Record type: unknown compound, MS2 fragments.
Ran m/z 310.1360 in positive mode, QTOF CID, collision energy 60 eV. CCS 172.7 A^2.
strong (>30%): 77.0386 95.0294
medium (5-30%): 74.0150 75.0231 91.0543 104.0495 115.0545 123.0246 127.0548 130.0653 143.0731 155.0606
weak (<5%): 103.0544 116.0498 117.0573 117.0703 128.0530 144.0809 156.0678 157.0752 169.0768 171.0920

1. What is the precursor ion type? [M+H]+
2. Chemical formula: C18H16FN3O
3. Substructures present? amide, benzene ring, pyrazole, aryl fluoride
4. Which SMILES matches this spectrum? O=C(NCCc1cnn(-c2ccccc2)c1)c1cccc(F)c1
